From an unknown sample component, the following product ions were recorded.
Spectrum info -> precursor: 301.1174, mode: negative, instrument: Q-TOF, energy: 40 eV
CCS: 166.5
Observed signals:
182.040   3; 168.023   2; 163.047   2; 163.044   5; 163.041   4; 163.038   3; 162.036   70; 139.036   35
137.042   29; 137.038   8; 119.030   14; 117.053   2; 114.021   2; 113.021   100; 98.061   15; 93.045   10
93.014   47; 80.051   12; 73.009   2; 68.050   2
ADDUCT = [M-H]-
NEUTRAL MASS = 302.1242
PRECURSOR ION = C14H16F3N2O2-
FRAGMENTS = 162.036 C9H5FNO-, 113.021 C6H3F2-, 93.014 C6H2F-
FORMULA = C14H17F3N2O2
RDBE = 6
GROUPS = alcohol; urea; benzene ring; pyrrolidine; aryl fluoride
SMILES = CC(NC(=O)N1CC(F)CC1CO)c1ccc(F)cc1F
NAME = N-[(1R)-1-(2,4-difluorophenyl)ethyl]-4-fluoro-2-(hydroxymethyl)pyrrolidine-1-carboxamide
